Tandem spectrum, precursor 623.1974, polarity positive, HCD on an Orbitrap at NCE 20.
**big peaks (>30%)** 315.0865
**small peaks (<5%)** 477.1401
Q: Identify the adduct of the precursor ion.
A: [M+H]+
Q: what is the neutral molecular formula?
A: C29H34O15
Q: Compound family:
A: Flavonoids / Flavonoid glycosides
Q: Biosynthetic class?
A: Shikimates and Phenylpropanoids > Flavonoids > Flavones
Q: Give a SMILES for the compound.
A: O(C)c1ccc(-c2cc(=O)c3c(O)c(OC)c(OC4OC(COC5OC(C)C(O)C(O)C5O)C(O)C(O)C4O)cc3o2)cc1
Q: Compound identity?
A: Pectolinarin
Q: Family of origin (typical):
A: Asteraceae
